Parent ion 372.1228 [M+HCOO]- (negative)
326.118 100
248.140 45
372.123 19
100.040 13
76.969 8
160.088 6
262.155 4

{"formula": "C14H21N3O4S", "fragments": "326.118 C14H20N3O4S-, 248.140 C13H18N3O2-, 100.040 C4H6NO2-", "smiles": "CN(c1cccc(CNC(=O)NC2(C)COC2)c1)S(C)(=O)=O", "name": "1-{[3-(N-methylmethanesulfonamido)phenyl]methyl}-3-(3-methyloxetan-3-yl)urea", "instrument": "Bruker timsTOF Pro 2", "collision_energy": "20/40/60 eV combined", "ccs": "195.2"}
